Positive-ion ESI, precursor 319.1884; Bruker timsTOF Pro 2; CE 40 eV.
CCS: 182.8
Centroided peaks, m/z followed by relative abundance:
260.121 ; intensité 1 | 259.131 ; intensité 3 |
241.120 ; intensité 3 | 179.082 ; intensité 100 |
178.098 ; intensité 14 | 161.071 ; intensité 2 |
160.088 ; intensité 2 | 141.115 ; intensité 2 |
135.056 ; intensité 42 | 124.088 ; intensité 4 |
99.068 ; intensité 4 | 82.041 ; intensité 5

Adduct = [M+H]+
Formula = C15H22N6O2
Smiles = CC(C)n1ncnc1CNC(=O)c1n[nH]c2c1CC(C)OC2C
